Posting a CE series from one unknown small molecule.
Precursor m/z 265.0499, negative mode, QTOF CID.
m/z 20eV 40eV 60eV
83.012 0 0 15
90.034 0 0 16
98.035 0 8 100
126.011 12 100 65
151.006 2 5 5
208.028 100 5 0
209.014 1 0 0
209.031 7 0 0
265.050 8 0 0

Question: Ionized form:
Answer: [M-H]-
Question: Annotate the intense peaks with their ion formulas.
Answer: 126.011 C6H5ClN-, 98.035 C3H4N3O-, 90.034 C6H4N-
Question: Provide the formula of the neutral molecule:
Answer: C11H11ClN4O2
Question: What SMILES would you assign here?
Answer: Cn1ncn(CC(=O)Nc2cccc(Cl)c2)c1=O
